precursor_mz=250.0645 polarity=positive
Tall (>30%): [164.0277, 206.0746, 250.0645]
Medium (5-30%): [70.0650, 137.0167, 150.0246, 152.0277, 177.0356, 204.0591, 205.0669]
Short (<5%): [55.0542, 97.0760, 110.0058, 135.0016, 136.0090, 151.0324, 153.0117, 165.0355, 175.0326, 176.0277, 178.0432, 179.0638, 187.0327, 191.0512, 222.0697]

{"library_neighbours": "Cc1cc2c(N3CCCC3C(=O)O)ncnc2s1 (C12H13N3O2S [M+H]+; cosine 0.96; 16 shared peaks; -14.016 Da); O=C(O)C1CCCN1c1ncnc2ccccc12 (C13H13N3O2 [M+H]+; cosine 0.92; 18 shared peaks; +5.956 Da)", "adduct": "[M+H]+", "formula": "C11H11N3O2S", "neutral_losses": "CO2 (carbon dioxide) to 206.0746, CH2O2 (formic acid (or H2O + CO)) to 204.0591", "name": "1-{thieno[2,3-d]pyrimidin-4-yl}pyrrolidine-2-carboxylic acid", "smiles": "c1cc2c(N3CCCC3C(=O)O)ncnc2s1", "instrument": "Orbitrap ID-X", "collision_energy": "NCE 45"}
